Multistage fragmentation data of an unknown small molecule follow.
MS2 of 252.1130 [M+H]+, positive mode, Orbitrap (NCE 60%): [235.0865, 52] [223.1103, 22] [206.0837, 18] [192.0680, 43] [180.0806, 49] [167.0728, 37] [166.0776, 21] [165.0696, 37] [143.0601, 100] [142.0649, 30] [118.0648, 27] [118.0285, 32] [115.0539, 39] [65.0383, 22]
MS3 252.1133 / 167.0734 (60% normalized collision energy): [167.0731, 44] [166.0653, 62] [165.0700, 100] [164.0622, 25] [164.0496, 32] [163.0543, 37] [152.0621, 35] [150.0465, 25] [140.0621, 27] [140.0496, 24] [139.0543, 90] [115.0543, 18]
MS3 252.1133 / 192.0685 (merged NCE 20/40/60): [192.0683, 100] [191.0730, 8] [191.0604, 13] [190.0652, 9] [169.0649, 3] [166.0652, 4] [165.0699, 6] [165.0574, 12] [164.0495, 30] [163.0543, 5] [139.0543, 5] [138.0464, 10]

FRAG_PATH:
C15H14N3O+, minus C2H6NO gives C13H8N2+
{"formula": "C15H13N3O", "smiles": "Cc1ccc(-c2cc(-c3ccco3)nc(N)n2)cc1"}
